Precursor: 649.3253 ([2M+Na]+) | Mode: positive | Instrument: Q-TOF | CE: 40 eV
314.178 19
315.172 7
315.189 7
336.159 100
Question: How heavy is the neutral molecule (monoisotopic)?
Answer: 313.1678
Question: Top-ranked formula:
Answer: C19H23NO3
